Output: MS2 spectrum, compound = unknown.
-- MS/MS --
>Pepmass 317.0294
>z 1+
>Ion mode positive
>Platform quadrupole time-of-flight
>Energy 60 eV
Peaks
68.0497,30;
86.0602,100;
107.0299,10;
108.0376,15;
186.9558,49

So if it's [M+H]+, the molecule itself is 317.0294 - 1.0073 = 316.0221 Da.
Allowing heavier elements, C12H14BrFN2O2 fits at -0.5 ppm (RDBE 6).
Peak-by-peak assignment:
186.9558 C7H5BrF+, loss of C5H10N2O2
108.0376 C7H5F+, loss of C5H10BrN2O2
107.0299 C7H4F+, loss of C5H11BrN2O2
86.0602 C4H8NO+, loss of C8H7BrFNO
68.0497 C4H6N+, loss of C8H9BrFNO2
Each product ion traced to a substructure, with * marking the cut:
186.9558 *Cc1cc(F)ccc1Br
108.0376 *Cc1cc(F)ccc1*
107.0299 *Cc1cc(F)ccc1*
86.0602 *C1CC(O)CN1
Identified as O=C(NCc1cc(F)ccc1Br)C1CC(O)CN1 (molecular formula C12H14BrFN2O2).
